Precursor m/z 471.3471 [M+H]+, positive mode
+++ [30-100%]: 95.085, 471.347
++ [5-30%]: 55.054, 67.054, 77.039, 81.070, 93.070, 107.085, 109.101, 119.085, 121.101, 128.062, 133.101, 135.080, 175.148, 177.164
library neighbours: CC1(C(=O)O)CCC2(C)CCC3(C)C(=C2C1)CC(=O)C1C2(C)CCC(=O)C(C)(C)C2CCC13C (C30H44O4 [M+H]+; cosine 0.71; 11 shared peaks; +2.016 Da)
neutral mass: 470.3396
candidate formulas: C30H46O4 (+0.5 ppm), C20H44F2N6O4 (+1.3 ppm), C21H40F2N10 (-1.5 ppm); 24 CHNOPSFCl formulas within 5 ppm
formula: C30H46O4
rdbe: 8
instrument: Orbitrap ID-X, MSn scans merged into one pseudo-MS2
collision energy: stepped or merged NCE 20/40/45/60
